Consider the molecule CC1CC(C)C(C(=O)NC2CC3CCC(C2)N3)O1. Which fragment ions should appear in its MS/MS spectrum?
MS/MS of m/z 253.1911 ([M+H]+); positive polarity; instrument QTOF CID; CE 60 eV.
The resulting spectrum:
> 30 %: 77.0385 [C6H5+] / 91.0542 [C7H7+]. 5–30 %: 67.0543 [C5H7+] / 93.0699 [C7H9+] / 84.0804 [C5H10N+] / 65.0386 [C5H5+] / 99.0806 [C6H11O+]. ≤ 5 %: 69.0570 [C4H7N+] / 81.0701 [C6H9+] / 82.0648 [C5H8N+] / 80.0493 [C5H6N+] / 68.0497 [C4H6N+] / 94.0652 [C6H8N+] / 78.0464 [C6H6+] / 79.0544 [C6H7+].
CCS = 166.2
